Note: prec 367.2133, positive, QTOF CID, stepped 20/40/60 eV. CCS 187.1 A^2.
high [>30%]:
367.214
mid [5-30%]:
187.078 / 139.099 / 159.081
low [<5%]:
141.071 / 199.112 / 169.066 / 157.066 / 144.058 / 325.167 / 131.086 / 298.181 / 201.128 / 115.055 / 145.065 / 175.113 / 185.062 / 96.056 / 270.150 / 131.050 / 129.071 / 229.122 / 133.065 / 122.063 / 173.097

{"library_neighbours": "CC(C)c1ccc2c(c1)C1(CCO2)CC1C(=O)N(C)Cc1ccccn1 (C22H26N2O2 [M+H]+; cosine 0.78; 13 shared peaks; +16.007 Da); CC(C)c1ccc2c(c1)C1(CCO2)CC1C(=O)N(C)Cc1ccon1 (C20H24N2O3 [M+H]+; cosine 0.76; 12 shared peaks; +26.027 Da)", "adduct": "[M+H]+", "candidate_formulas": "C13H28ClFN8O (+0.4 ppm), C21H26N4O2 (+1.2 ppm), C11H24F2N10O2 (+2.3 ppm), C17H22N10 (+8.6 ppm), C9H23F5N10 (+9.0 ppm); 42 CHNOPSFCl formulas within 10 ppm", "formula": "C21H26N4O2", "precursor_ion": "C21H27N4O2+", "fragments": "199.112 C14H15O+, 187.078 C12H11O2+, 159.081 C11H11O+, 141.071 C11H9+, 139.099 C6H11N4+", "smiles": "CC(C)c1ccc2c(c1)C1(CCO2)CC1C(=O)N1CCn2cnnc2C1C"}
